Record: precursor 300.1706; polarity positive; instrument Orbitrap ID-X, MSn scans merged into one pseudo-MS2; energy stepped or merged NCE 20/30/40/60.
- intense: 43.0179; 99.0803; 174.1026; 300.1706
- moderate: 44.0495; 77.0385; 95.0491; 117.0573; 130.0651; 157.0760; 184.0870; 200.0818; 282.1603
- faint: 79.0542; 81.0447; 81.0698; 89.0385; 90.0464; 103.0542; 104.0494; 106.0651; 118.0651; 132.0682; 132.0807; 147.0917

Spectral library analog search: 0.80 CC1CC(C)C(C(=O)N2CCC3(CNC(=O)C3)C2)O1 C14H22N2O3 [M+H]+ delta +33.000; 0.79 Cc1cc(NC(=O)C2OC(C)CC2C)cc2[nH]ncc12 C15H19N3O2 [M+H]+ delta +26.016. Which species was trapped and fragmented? [M+H]+. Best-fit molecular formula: C17H21N3O2. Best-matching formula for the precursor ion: C17H22N3O2+. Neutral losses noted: H2O (water) to 282.1603. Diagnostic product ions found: 77.0385 = phenyl. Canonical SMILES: Cc1cn(-c2ccccc2)nc1NC(=O)C1OC(C)CC1C.
